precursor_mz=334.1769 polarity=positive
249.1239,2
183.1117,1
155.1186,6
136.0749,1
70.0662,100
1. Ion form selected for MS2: [M+H]+
2. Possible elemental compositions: C10H20F5N7 (-1.2 ppm), C17H23N3O4 (+2.3 ppm), C16H26F2NO2P (+8.1 ppm), C12H21F2N7O2 (-8.6 ppm), C15H22F3N3O2 (+9.6 ppm); 32 CHNOPSFCl formulas within 10 ppm
3. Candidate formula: C17H23N3O4
4. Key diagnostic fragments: 70.0662 = pyrrolinium (proline/pyrrolidine immonium)
5. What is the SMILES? O=C(Nc1ccc(C(=O)O)c(C)c1)C1CCCN1C(=O)NC(C)C
6. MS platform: Bruker timsTOF Pro 2
7. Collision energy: 40 eV
8. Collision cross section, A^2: 189.3
